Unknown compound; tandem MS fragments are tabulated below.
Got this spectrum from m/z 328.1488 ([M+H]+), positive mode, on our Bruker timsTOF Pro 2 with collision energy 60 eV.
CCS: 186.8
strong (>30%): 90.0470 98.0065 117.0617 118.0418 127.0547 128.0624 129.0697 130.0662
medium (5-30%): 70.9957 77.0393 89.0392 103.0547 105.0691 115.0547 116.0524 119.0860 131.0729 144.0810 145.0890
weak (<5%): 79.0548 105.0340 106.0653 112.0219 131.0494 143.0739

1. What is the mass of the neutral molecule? 327.1405
2. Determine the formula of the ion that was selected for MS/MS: C18H22N3OS+
3. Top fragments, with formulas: 128.0624 C10H8+; 98.0065 C4H4NS+; 90.0470 C7H6+
4. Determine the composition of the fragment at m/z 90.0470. C7H6+
5. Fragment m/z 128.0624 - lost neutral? C8H14N3OS
6. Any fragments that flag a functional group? 77.0393 = phenyl
7. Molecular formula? C18H21N3OS
8. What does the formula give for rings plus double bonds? 10
9. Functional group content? amide, tertiary amine, benzene ring, thiazole
10. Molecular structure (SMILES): O=C(NC1CC1)c1ccc(CN(Cc2cncs2)C2CC2)cc1
